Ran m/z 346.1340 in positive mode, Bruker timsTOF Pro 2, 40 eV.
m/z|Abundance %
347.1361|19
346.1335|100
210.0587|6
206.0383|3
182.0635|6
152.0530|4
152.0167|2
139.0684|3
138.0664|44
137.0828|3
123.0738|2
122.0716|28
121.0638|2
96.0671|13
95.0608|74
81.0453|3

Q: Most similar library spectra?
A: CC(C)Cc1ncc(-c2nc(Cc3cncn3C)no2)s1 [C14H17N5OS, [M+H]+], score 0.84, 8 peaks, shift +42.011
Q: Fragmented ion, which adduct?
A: [M+H]+
Q: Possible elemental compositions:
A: C11H23NO11 (-1.1 ppm), C11H14F3N9O (-1.8 ppm), C16H19N5O2S (+2.3 ppm), C12H24FNO7S (+2.8 ppm), C13H15N9O3 (-8.9 ppm); 67 CHNOPSFCl formulas within 10 ppm
Q: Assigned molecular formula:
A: C16H19N5O2S
Q: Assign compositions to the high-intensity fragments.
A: 206.0383 C9H8N3OS+; 182.0635 C9H12NOS+; 152.0530 C8H10NS+; 95.0608 C5H7N2+; 81.0453 C4H5N2+
Q: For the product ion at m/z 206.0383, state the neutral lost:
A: C7H12N2O
Q: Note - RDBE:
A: 10
Q: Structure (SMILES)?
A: Cc1nc(C2CCCOC2)sc1-c1nc(Cc2cncn2C)no1
